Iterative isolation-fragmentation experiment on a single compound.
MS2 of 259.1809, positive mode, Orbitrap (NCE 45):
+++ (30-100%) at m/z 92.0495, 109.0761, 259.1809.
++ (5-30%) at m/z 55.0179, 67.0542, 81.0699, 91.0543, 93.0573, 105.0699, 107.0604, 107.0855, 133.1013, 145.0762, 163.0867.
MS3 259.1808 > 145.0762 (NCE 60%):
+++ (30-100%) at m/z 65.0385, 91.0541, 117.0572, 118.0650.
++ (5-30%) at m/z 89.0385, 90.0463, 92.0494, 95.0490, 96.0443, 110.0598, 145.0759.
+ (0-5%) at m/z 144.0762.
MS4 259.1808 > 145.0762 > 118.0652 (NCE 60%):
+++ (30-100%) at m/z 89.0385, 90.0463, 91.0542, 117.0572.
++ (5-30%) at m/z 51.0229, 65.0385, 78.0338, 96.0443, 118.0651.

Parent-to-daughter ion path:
C16H23N2O+ -(C7H14O)-> C9H9N2+ -(CHN)-> C8H8N+
Ion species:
[M+H]+
Which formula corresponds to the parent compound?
C16H22N2O
Deduced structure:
O=C(NCc1cccnc1)C1CC1C1CCCCC1
